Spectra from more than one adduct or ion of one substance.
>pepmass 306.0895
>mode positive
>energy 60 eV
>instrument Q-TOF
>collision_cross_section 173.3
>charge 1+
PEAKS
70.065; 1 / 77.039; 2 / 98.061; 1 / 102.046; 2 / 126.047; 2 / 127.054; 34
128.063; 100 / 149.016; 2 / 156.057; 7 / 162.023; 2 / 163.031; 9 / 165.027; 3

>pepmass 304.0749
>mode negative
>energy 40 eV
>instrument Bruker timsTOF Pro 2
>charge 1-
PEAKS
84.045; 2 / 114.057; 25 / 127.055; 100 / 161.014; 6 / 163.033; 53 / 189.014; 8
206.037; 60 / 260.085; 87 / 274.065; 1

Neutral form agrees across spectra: 305.0822 from 306.0895 as [M+H]+; 305.0822 from 304.0749 as [M-H]-.
1. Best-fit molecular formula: C16H16ClNO3
2. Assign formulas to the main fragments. from the [M+H]+ precursor, 163.031 C10H8Cl+, 128.063 C10H8+, 127.054 C10H7+
3. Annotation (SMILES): c1(Cl)cccc2c1CC1C(C(=O)N3CCC(C(=O)O)C3)C21
4. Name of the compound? 1-{5-chloro-1H,1aH,6H,6aH-cyclopropa[a]indene-1-carbonyl}pyrrolidine-3-carboxylic acid
